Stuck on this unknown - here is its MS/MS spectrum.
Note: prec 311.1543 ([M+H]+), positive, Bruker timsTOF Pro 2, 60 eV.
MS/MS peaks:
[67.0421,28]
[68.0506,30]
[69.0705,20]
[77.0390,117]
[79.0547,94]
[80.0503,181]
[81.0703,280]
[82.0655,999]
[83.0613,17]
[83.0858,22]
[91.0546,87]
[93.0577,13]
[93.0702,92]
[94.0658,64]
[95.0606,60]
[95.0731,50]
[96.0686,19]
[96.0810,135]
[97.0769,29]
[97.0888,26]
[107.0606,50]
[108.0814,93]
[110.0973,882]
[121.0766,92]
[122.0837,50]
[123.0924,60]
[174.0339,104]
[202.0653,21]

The [M+H]+ assignment implies a neutral mass of 311.1543 - 1.0073 = 310.1470 Da.
Elemental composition C14H22N4O2S (+2.2 ppm, RDBE 6), picked from 29 formulas within 10 ppm.
Formulas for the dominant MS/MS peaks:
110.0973 C7H12N+, loss of C7H11N3O2S
96.0810 C6H10N+, loss of C8H13N3O2S
82.0655 C5H8N+, loss of C9H15N3O2S
81.0703 C6H9+, loss of C8H14N4O2S
80.0503 C5H6N+, loss of C9H17N3O2S
79.0547 C6H7+, loss of C8H16N4O2S
77.0390 C6H5+, loss of C8H18N4O2S
Confirmed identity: 3-cyclopropyl-1-methyl-N-{octahydrocyclopenta[b]pyrrol-3a-yl}-1H-pyrazole-5-sulfonamide, C14H22N4O2S, Cn1nc(C2CC2)cc1S(=O)(=O)NC12CCCC1NCC2
